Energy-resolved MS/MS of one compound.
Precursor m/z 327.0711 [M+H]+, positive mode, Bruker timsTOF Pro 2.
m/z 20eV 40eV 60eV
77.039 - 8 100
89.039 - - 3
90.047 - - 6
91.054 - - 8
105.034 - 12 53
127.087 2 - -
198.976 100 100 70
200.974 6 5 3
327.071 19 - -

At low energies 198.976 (C8H8BrO+) dominates the spectrum; 77.039 (C6H5+) does so at high energies.
Give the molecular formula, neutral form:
C14H19BrN2O2
Any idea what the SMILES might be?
COc1ccc(CN2CC(C)C(C(N)=O)C2)cc1Br
